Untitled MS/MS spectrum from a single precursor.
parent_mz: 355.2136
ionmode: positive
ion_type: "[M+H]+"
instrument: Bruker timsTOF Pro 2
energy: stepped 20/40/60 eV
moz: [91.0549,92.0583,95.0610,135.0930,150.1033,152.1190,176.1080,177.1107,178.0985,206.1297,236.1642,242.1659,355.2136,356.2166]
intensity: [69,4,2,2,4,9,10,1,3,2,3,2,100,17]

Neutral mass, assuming [M+H]+: 355.2136 - 1.0073 = 354.2063 Da.
Of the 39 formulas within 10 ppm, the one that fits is C20H26N4O2 (+2.1 ppm, RDBE 10).
Working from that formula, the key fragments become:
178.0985 C9H12N3O+, loss of C11H15NO
176.1080 C11H14NO+, loss of C9H13N3O
152.1190 C8H14N3+, loss of C12H13NO2
150.1033 C8H12N3+, loss of C12H15NO2
91.0549 C7H7+, loss of C13H20N4O2; benzyl/tropylium
Fragment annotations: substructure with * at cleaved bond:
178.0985 *C(=O)N1CCC(c2c[nH]cn2)CC1
176.1080 *C1CN(Cc2ccccc2)CCO1
152.1190 *N1CCC(c2c[nH]cn2)CC1
150.1033 *N1CCC(c2c[nH]cn2)CC1
Conclusion: 4-benzyl-2-[4-(1H-imidazol-4-yl)piperidine-1-carbonyl]morpholine, C20H26N4O2, O=C(C1CN(Cc2ccccc2)CCO1)N1CCC(c2c[nH]cn2)CC1.
